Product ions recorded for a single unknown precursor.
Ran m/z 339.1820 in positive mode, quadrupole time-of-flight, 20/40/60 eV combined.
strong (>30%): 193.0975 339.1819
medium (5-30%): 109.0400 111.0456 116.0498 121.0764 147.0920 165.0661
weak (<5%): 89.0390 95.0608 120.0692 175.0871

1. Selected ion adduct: [M+H]+
2. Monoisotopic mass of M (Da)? 338.1743
3. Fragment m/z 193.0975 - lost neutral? C9H10N2
4. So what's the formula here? C19H22N4O2
5. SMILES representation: CN(Cc1ccc(C#N)cc1)C(=O)C1CCCOC1c1nccn1C
